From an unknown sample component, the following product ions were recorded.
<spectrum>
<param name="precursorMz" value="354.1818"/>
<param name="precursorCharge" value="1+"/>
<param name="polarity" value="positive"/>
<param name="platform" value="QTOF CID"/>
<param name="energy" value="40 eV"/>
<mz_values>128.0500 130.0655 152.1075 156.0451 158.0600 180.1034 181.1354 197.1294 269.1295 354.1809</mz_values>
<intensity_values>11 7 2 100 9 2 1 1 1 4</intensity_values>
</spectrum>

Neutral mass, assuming [M+H]+: 354.1818 - 1.0073 = 353.1745 Da.
Candidates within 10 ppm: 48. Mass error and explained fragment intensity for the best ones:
C13H23N9OS -0.3 ppm, 100%
C20H23N3O3 +1.6 ppm, 100%
C14H24N7O2P +4.6 ppm, 100%
Parsimony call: C20H23N3O3 (+1.6 ppm, RDBE 11) beats C13H23N9OS, which covers the fragments equally but needs more heteroatom kinds.
My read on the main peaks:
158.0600 C10H8NO+, loss of C10H16N2O2
156.0451 C10H6NO+, loss of C10H18N2O2
130.0655 C9H8N+, loss of C11H16N2O3
128.0500 C9H6N+, loss of C11H18N2O3
Fragment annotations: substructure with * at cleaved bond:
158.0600 *C(=O)c1ccc2ncccc2c1
156.0451 *C(=O)c1ccc2ncccc2c1
130.0655 *c1ccc2ncccc2c1
128.0500 *c1ccc2ncccc2c1
Result: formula C20H23N3O3, SMILES NC(=O)C1CCOC1C1CCN(C(=O)c2ccc3ncccc3c2)CC1
